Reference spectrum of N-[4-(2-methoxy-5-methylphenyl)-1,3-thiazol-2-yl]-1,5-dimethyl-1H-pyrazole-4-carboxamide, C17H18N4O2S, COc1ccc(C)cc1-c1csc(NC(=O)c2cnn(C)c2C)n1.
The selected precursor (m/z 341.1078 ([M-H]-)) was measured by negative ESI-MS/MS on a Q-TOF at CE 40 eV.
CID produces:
dominant: 163.062
intermediate: 162.014, 187.033 [C10H7N2S-]
minor: 95.062 [C5H7N2-], 120.056 [C6H6N3-]
